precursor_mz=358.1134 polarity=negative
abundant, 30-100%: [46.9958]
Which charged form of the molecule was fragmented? [M+HCOO]-
Which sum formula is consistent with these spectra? C13H14F3N5O
MS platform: Orbitrap ID-X
Collision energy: NCE 30%
